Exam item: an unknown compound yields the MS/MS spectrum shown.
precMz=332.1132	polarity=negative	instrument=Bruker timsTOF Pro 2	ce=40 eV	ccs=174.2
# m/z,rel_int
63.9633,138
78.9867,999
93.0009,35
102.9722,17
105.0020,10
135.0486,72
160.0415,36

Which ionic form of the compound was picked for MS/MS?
[M-H]-
Deduce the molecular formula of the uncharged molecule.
C15H21F2NO3S
Common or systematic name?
N-[1-(2,4-difluorophenyl)propyl]-2-(2-methylpropanesulfonyl)acetamide
Putative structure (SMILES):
C(CC)(NC(=O)CS(=O)(=O)CC(C)C)c1ccc(F)cc1F
